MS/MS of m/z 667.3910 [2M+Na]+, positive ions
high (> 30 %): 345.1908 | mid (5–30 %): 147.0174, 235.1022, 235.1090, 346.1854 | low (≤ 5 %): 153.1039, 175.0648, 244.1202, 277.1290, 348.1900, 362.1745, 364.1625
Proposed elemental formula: C16H26N4O3. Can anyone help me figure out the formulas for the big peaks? 345.1908 C16H26N4NaO3+; 277.1290 C13H17N4O3+; 153.1039 C8H13N2O+; 147.0174 C5H4N2NaO2+. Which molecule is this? 3-(3-cyclopentyl-1,2,4-oxadiazol-5-yl)-N-[(4-methylmorpholin-2-yl)methyl]propanamide. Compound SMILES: CN1CCOC(CNC(=O)CCc2nc(C3CCCC3)no2)C1. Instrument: Bruker timsTOF Pro 2. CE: 60 eV. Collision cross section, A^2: 254.9.
